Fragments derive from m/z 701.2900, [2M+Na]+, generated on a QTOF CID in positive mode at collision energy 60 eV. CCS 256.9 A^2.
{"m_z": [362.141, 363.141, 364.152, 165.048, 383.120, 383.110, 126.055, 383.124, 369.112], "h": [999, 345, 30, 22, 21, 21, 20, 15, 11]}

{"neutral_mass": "339.1495", "formula": "C18H18FN5O"}
